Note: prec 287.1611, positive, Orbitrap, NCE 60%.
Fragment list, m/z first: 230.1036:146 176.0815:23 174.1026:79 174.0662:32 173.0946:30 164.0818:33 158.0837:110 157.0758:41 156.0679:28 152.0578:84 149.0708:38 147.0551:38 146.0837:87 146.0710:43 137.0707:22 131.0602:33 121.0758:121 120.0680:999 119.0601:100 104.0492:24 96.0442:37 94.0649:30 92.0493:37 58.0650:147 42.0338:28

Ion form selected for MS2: [M+H]+. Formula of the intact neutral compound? C14H18N6O. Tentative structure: CN1CCN(c2cc(C(=O)Nc3cn[nH]c3)ccn2)CC1.
